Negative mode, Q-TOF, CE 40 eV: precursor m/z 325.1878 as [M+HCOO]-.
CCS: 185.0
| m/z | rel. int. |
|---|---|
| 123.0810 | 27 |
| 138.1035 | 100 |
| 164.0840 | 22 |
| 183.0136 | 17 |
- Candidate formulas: C14H24N4O2 (-1.2 ppm), C9H25ClN8 (+1.9 ppm), C12H29N2O3P (-7.1 ppm), C12H23F3N4 (+7.6 ppm), C10H20N10 (+8.4 ppm); 9 CHNOPSFCl formulas within 10 ppm
- Which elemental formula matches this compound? C14H24N4O2
- Which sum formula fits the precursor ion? C15H25N4O4-
- Which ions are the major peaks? 164.0840 C8H10N3O-; 138.1035 C7H12N3-
- Rings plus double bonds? 5
- SMILES: CC(C)c1nn(C)cc1NC(=O)NC1CC(CCO)C1
